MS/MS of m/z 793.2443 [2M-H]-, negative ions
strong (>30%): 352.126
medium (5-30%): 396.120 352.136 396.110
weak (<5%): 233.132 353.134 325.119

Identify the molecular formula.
C18H18F3N3O4
Instrument:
Bruker timsTOF Pro 2
Which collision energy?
stepped 20/40/60 eV
Collision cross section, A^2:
268.9
